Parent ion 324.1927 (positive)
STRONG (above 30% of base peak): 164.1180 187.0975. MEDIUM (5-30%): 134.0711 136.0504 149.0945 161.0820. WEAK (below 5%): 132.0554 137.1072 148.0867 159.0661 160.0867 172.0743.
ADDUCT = [M+H]+
NEUTRAL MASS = 323.1858
FORMULA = C17H21N7
PRECURSOR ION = C17H22N7+
GROUPS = piperazine; pyrazole; pyrimidine
SMILES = CCc1c(C)ncnc1N1CCN(c2nccn3nccc23)CC1
INSTRUMENT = Orbitrap ID-X
COLLISION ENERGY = NCE 60
